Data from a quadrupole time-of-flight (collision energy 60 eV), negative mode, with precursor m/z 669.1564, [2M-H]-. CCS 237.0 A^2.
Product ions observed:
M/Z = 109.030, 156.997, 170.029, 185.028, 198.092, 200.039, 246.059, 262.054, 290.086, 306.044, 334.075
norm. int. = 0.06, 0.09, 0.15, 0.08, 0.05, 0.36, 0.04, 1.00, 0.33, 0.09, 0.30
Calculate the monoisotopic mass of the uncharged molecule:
335.0827
Formula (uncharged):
C16H17NO5S
SMILES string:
CCOc1cccc(S(=O)(=O)NCc2cccc(C(=O)O)c2)c1
